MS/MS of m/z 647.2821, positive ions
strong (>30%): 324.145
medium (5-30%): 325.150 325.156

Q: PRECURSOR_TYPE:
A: [2M+H]+
Q: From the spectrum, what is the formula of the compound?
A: C17H17N5O2
Q: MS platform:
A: Bruker timsTOF Pro 2
Q: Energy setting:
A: 20 eV
Q: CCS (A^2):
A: 232.2
